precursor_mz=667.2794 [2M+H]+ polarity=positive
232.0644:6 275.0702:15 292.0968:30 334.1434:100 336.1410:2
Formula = C16H20ClN5O
Precursor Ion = C32H41Cl2N10O2+
Smiles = CC(C)N1C(=O)NC2CN(c3ncc(Cl)c(C)c3C#N)CCC21
Instrument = Bruker timsTOF Pro 2
Collision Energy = 20/40/60 eV combined
Ccs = 234.0
